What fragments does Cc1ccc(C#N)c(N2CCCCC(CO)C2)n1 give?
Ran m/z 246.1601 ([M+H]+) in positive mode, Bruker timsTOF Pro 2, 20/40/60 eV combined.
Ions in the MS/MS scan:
#mass/charge|rel_int|Annotation
90.0344|13|C6H4N+
92.0501|7|C6H6N+
117.0453|14|C7H5N2+
119.0610|11|C7H7N2+
134.0719|12|C7H8N3+
146.0722|39|C8H8N3+
160.0880|20|C9H10N3+
172.0883|6|C10H10N3+
199.1241|8|C13H15N2+
228.1504|38|C14H18N3+
246.1612|100|C14H20N3O+
Ion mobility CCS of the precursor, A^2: 154.9
